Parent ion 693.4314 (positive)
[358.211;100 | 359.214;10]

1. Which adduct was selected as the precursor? [2M+Na]+
2. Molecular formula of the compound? C18H29N3O3
3. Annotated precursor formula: C36H58N6NaO6+
4. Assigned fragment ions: 358.211 C18H29N3NaO3+
5. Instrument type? Bruker timsTOF Pro 2
6. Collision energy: 40 eV
7. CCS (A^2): 263.4
